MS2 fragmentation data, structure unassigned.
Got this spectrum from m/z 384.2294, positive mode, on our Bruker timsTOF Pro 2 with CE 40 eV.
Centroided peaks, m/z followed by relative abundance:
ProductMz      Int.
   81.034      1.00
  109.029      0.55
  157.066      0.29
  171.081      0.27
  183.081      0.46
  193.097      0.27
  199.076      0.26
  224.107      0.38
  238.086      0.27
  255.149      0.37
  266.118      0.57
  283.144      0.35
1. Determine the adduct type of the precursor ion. [M+H]+
2. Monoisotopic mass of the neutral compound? 383.2209
3. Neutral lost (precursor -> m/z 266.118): C5H14N2O
4. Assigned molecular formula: C22H29N3O3
5. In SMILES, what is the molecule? CCN(CC)Cc1ccc(C(=O)N2CCCNC(=O)C2Cc2ccccc2)o1
6. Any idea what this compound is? 3-benzyl-4-{5-[(diethylamino)methyl]furan-2-carbonyl}-1,4-diazepan-2-one
